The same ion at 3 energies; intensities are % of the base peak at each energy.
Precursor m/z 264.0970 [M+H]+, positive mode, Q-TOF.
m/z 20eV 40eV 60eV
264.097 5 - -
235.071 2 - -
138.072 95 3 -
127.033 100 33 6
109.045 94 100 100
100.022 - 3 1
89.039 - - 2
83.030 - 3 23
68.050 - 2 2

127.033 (C5H7N2S+) dominates at low energy and 109.045 (C7H6F+) at high energy.
Major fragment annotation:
138.072 C8H9FN+; 127.033 C5H7N2S+; 109.045 C7H6F+
Best-fit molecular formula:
C13H14FN3S
Q: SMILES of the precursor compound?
Fc1ccccc1CNCc1nnc(C2CC2)s1
